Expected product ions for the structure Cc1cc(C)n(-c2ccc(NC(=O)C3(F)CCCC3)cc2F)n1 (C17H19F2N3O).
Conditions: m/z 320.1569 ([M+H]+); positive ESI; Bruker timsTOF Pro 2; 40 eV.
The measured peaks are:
95.0499 : 17 C6H7O+;
149.0642 : 7;
190.0935 : 4;
192.0588 : 4;
206.1095 : 4;
207.0937 : 4;
231.1267 : 4;
232.0888 : 47 C12H11FN3O+;
232.1259 : 5;
252.1510 : 5;
260.1202 : 4 C14H15FN3O+;
272.1565 : 100;
300.1516 : 26 C17H19FN3O+
CCS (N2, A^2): 181.6
